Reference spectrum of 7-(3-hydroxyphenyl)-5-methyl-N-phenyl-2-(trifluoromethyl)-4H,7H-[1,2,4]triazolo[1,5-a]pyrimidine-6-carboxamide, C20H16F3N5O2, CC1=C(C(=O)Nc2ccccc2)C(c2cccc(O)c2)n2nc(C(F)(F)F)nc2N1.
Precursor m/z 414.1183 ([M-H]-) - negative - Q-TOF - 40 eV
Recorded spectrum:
{"moz": [103.0118, 143.0505, 150.0159, 151.0236, 201.0398, 254.0605, 255.0687, 262.0880, 295.0818, 321.0620],
 "intensity": [2, 7, 3, 100, 5, 2, 4, 17, 7, 4],
 "ion": ["", "C10H7O-", "", "C3H2F3N4-", "C7H4F3N4-", "", "C13H8FN4O-", "C17H12NO2-", "C13H10F3N4O-", "C14H8F3N4O2-"]}
